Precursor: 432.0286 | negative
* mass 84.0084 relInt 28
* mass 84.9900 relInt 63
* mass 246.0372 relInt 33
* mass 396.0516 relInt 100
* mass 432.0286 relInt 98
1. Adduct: [M+Cl]-
2. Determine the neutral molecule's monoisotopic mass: 397.0596
3. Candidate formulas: C18H14F3NO4S (-0.9 ppm), C14H13FN5O6P (+1.1 ppm), C12H17Cl2F4N3O3 (+2.2 ppm); 99 CHNOPSFCl formulas within 5 ppm
4. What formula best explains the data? C18H14F3NO4S
5. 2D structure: O=C(NCC(O)c1ccc(-c2cccs2)o1)c1ccc(OC(F)(F)F)cc1
6. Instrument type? Orbitrap ID-X
7. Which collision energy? merged NCE 15/20/60
